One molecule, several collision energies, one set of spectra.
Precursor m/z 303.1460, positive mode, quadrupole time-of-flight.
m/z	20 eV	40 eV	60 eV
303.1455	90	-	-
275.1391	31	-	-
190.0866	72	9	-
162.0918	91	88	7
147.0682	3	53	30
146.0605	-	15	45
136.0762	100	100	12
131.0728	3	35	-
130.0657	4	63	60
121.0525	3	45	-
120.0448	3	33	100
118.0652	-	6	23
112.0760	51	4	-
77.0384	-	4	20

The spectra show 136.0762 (C8H10NO+) as the strongest signal at low energy, with 120.0448 (C7H6NO+) taking its place at high energy.
adduct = [M+H]+
fragments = 190.0866 C11H12NO2+; 162.0918 C10H12NO+; 147.0682 C7H7N4+; 146.0605 C9H8NO+; 136.0762 C8H10NO+; 131.0728 C9H9N+; 130.0657 C9H8N+; 121.0525 C5H5N4+
formula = C15H18N4O3
smiles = COc1ccccc1N1CCC(n2cc(CCO)nn2)C1=O
name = 3-[4-(2-hydroxyethyl)-1H-1,2,3-triazol-1-yl]-1-(2-methoxyphenyl)pyrrolidin-2-one
